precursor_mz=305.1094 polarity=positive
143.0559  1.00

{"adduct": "[M+H]+", "formula": "C10H16N4O7", "precursor_ion": "C10H17N4O7+", "fragments": "143.0559 C4H7N4O2+", "neutral_losses": "C6H10O5 (an anhydrohexose) to 143.0559", "rdbe": "5", "smiles": "Nc1nc(=O)c(OC2OC(CO)C(O)C(O)C2O)c(N)[nH]1", "name": "Vicine", "reported_from": "Vicia faba, Momordica charantia, among others", "instrument": "Orbitrap ID-X", "collision_energy": "NCE 30"}
